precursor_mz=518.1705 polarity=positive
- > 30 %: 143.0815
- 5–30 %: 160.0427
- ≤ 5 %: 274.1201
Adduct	[M+H]+
Formula	C23H27N5O7S
Class	Organic acids and derivatives > Carboxylic acids and derivatives > Amino acids, peptides, and analogues
Smiles	CCN1CCN(C(=O)NC(C(=O)NC2C(=O)N3C2SC(C)(C)C3C(=O)O)c2ccccc2)C(=O)C1=O
Name	piperacillin
Instrument	Orbitrap ID-X
Collision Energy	NCE 20
